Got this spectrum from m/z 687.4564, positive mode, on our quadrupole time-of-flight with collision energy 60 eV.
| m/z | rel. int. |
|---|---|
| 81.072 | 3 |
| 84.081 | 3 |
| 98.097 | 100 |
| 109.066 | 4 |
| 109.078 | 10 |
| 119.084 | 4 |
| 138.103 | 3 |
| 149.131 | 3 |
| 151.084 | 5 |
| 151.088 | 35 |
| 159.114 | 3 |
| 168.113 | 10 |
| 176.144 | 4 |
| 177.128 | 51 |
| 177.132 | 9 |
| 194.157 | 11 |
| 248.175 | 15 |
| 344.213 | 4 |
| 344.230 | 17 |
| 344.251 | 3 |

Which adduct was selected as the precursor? [2M+H]+
State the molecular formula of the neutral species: C20H29N3O2
Moieties: amide, piperidine, furan, pyrazole
Best-matching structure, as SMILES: CCc1ccc(C2CC(C)CCN2C(=O)CCc2cn(C)nc2C)o1
